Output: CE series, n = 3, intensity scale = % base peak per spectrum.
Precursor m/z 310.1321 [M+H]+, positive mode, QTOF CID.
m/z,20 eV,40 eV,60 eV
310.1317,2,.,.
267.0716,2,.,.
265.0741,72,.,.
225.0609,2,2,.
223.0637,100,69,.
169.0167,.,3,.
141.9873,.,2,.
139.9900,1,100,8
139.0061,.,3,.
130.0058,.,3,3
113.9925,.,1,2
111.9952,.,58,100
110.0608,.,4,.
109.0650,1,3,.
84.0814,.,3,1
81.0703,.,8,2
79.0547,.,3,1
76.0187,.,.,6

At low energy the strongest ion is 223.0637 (C11H12ClN2O+), but at high energy 111.9952 (C5H3ClN+) outgrows it.
- Formula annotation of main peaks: 265.0741 C13H14ClN2O2+; 223.0637 C11H12ClN2O+; 139.9900 C6H3ClNO+; 111.9952 C5H3ClN+
- Which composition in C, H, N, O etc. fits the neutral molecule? C15H20ClN3O2
- Report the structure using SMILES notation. CCNC(=O)CC1CCCCN1C(=O)c1ncccc1Cl
- What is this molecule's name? 2-[1-(3-chloropyridine-2-carbonyl)piperidin-2-yl]-N-ethylacetamide
